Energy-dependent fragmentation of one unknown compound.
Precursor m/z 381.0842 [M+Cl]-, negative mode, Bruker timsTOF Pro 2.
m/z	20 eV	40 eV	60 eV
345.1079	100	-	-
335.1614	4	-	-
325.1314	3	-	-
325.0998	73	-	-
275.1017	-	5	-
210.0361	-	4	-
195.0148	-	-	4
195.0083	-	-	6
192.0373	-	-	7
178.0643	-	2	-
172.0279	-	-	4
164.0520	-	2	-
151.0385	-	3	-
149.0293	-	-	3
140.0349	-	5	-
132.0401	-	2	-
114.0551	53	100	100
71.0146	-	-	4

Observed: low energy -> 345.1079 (C15H16F3N2O4-) base peak; high energy -> 114.0551 (C5H8NO2-) base peak.
{"fragments": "345.1079 C15H16F3N2O4-, 325.0998 C15H15F2N2O4-, 114.0551 C5H8NO2-", "formula": "C15H17F3N2O4", "smiles": "COc1ccc(C(NC(=O)NC2CC(C(=O)O)C2)C(F)(F)F)cc1", "name": "3-({[2,2,2-trifluoro-1-(4-methoxyphenyl)ethyl]carbamoyl}amino)cyclobutane-1-carboxylic acid"}
